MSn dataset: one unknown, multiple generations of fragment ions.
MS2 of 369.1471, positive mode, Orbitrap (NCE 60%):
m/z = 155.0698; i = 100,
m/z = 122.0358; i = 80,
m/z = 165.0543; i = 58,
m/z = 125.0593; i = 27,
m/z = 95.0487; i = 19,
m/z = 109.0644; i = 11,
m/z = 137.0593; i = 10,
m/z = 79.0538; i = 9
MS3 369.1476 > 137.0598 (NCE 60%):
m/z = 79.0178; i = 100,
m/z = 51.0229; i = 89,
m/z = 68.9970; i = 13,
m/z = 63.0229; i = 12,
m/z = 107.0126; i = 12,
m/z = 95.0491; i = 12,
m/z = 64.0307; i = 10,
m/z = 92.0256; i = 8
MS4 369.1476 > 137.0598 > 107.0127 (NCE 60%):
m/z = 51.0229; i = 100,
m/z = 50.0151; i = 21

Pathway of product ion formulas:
C17H25N2O5S+ -(C9H16N2O3S)-> C8H9O2+ -(C2H6)-> C6H3O2+
Adduct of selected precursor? [M+H]+. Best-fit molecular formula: C17H24N2O5S. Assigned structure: COc1cc(OC)cc(C(=O)N2CCN(C3CCS(=O)(=O)C3)CC2)c1.
